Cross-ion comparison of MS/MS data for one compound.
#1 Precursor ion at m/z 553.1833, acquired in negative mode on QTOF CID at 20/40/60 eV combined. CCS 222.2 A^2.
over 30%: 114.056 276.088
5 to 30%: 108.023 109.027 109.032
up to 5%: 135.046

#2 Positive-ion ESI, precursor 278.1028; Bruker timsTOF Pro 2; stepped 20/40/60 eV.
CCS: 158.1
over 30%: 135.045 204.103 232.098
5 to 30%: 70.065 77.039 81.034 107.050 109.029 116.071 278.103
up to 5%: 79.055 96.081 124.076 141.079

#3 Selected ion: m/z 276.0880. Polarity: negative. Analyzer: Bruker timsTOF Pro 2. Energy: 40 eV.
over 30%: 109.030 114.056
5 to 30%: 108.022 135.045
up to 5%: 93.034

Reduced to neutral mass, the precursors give 277.0953 from 553.1833 as [2M-H]-; 277.0955 from 278.1028 as [M+H]+; 277.0953 from 276.0880 as [M-H]-.
formula	C14H15NO5
fragments	from the [M+H]+ precursor, 232.098 C13H14NO3+; 204.103 C12H14NO2+; 135.045 C8H7O2+; 107.050 C7H7O+; 70.065 C4H8N+
smiles	O=C(O)C1CCCN1C(=O)C1COc2ccccc2O1
